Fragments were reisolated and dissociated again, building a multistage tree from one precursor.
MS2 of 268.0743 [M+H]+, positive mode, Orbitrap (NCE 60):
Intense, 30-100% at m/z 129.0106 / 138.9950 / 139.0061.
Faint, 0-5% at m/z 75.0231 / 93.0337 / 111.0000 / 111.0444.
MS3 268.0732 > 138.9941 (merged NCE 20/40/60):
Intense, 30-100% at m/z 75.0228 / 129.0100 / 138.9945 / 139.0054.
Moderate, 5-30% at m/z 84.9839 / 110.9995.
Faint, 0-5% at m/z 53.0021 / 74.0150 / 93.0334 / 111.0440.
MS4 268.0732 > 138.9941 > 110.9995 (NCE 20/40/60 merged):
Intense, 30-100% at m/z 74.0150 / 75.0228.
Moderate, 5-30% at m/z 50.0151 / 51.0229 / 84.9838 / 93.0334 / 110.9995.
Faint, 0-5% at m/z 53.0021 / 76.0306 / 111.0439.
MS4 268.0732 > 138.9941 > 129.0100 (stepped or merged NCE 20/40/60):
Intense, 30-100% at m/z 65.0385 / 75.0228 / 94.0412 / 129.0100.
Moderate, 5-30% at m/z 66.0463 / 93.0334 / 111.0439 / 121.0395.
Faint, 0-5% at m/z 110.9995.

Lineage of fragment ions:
C13H15ClNO3+ -(C6H11NO2)-> C7H4ClO+ -(CO)-> C6H4Cl+
formula	C13H14ClNO3
smiles	O=C(O)C1CCN(C(=O)c2ccc(Cl)cc2)CC1
